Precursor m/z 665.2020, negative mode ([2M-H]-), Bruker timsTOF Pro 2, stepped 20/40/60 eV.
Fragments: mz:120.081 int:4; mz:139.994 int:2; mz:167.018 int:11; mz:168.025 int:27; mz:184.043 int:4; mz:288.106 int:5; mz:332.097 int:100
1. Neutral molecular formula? C17H19NO4S
2. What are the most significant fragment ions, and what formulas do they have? 332.097 C17H18NO4S-, 288.106 C16H18NO2S-, 184.043 C8H10NO2S-, 168.025 C8H8O2S-, 167.018 C8H7O2S-, 120.081 C8H10N-
3. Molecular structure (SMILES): Cc1cccc(N(C)S(=O)(=O)c2ccc(CCC(=O)O)cc2)c1
